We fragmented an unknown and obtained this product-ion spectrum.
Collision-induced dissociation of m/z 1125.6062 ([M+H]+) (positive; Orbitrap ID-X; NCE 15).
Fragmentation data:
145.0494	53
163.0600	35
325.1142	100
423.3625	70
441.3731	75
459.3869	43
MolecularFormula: C54H92O24. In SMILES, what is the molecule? CC(CCC(OC1OC(CO)C(O)C(O)C1OC1OC(CO)C(O)C(O)C1O)C(C)(C)O)C1CCC2(C)C3CC=C4C(CCC(OC5OC(COC6OC(CO)C(O)C(O)C6O)C(O)C(O)C5O)C4(C)C)C3(C)C(O)CC12C. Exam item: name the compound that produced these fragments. Mogroside IV.
